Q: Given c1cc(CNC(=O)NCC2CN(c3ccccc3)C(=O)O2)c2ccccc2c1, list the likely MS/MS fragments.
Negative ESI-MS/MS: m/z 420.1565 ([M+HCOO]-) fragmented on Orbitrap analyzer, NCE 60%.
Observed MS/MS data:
{Mz 41.998, y 14, assignment CNO-; Mz 44.998, y 100, assignment CHO2-; Mz 92.050, y 20, assignment C6H6N-; Mz 141.070, y 2, assignment C11H9-; Mz 147.092, y 16}
